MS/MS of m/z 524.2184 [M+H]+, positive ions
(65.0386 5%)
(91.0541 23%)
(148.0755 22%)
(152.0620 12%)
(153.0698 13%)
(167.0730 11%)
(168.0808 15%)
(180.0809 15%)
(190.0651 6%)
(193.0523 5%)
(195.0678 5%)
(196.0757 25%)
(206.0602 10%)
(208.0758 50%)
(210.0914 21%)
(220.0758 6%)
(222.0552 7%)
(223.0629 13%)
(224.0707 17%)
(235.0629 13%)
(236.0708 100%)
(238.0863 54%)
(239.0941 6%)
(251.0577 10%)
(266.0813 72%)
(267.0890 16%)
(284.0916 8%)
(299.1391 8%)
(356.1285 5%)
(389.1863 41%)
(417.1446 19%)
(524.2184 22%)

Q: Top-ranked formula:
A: C31H29N3O5
Q: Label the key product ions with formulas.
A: 389.1863 C24H25N2O3+, 266.0813 C16H12NO3+, 238.0863 C15H12NO2+, 236.0708 C15H10NO2+, 208.0758 C14H10NO+, 196.0757 C13H10NO+, 148.0755 C9H10NO+, 91.0541 C7H7+
Q: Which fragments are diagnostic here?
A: 91.0541 = benzyl/tropylium
Q: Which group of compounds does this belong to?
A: Organoheterocyclic compounds > Diazanaphthalenes > Benzodiazines
Q: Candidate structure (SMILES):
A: c1(NC(C)=O)ccc(OCc2cc(C3Nc4cccc(O)c4C(=O)N3Cc3ccccc3)ccc2OC)cc1
Q: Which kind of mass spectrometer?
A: Orbitrap ID-X, MSn scans merged into one pseudo-MS2
Q: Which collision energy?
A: stepped or merged NCE 20/30/40/60
